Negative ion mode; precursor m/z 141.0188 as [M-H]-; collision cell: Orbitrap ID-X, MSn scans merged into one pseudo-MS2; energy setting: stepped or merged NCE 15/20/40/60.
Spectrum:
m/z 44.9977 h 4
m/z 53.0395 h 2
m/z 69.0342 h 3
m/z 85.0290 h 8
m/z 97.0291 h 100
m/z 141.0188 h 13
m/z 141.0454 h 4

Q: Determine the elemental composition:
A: C6H6O4
Q: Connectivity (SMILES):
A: O=C(O)C=CC=CC(=O)O
Q: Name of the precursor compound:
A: trans,trans-Muconic acid
Q: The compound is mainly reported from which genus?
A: Rhodococcus
